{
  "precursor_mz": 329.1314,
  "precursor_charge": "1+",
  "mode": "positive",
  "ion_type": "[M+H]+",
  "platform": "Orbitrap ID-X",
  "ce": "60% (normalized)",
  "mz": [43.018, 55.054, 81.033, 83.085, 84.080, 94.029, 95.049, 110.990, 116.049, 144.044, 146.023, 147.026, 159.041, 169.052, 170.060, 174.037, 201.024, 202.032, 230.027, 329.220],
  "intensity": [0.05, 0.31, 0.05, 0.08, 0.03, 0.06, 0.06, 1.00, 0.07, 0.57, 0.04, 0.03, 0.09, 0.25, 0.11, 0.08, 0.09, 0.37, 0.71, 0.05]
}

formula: C18H20N2O2S
smiles: CC1CCN(C(=O)c2cccc(NC(=O)c3cccs3)c2)CC1
